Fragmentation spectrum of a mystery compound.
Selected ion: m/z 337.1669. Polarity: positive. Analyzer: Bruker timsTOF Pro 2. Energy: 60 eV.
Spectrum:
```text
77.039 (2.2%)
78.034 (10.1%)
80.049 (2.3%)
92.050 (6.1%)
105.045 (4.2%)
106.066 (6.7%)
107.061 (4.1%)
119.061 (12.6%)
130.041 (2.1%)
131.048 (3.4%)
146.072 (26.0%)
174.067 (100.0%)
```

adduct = [M+H]+
formula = C19H20N4O2
smiles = Cc1cc(C)n2ncc(C(=O)N3CCOC(c4ccccc4)C3)c2n1
